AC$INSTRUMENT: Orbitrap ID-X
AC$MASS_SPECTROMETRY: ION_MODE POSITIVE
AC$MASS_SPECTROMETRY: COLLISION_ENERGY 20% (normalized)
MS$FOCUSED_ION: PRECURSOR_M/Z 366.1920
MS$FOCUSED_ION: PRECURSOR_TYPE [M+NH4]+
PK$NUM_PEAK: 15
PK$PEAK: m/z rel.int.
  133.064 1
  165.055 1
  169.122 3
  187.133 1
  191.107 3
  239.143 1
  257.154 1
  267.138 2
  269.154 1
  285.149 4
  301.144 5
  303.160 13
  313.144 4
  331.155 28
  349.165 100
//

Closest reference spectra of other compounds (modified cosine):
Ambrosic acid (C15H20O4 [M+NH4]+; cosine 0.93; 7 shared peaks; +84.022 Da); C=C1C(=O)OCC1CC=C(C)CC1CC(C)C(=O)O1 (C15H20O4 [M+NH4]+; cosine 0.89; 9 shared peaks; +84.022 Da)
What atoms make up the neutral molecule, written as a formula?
C19H24O6
